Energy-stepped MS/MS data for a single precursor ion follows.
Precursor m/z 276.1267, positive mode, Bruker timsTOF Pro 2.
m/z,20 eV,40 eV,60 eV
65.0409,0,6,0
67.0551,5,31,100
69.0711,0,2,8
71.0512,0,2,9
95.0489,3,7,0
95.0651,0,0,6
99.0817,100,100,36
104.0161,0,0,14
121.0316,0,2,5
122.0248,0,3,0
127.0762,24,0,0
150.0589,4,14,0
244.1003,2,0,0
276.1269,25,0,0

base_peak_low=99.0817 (C6H11O+); base_peak_high=67.0551 (C5H7+)
{"adduct": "[M+H]+", "fragments": "150.0589 C5H12NO2S+; 127.0762 C7H11O2+; 104.0161 C3H6NOS+; 99.0817 C6H11O+; 67.0551 C5H7+", "formula": "C12H21NO4S", "smiles": "COCC1(C(=O)N2CCCS(=O)(=O)CC2)CCC1"}
